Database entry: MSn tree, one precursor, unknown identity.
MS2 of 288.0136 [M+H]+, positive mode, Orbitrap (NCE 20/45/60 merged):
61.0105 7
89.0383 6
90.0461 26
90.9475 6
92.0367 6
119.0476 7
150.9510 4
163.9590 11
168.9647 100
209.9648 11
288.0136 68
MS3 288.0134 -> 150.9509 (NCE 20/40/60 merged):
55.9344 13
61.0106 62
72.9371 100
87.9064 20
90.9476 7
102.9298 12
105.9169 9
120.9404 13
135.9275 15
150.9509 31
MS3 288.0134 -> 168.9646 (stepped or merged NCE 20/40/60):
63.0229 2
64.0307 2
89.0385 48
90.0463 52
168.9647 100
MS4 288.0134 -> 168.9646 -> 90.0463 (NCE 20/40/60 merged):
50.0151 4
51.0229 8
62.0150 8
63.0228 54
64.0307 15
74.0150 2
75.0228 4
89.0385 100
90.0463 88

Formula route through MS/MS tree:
C13H11BrN3+ -(C6H5N3)-> C7H6Br+ -(Br)-> C7H6+
1. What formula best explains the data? C13H10BrN3
2. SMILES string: N#Cc1ccc(NCc2cccc(Br)c2)cn1
3. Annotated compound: 5-[(3-Bromophenyl)methylamino]pyridine-2-carbonitrile
